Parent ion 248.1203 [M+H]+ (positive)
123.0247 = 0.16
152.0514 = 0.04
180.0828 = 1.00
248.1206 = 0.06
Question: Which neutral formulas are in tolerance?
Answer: C5H16ClF2N7 (+2.6 ppm), C11H19FNO2P (-2.9 ppm), C13H14FN3O (+3.8 ppm), C13H17N3S (-5.2 ppm), C16H13N3 (+8.4 ppm); 11 CHNOPSFCl formulas within 10 ppm
Question: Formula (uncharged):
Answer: C13H14FN3O
Question: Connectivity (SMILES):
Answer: c1c(F)cccc1C(=O)NCCCn1ccnc1
Question: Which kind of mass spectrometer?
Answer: Bruker timsTOF Pro 2
Question: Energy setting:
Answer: 20 eV
Question: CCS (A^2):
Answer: 158.5
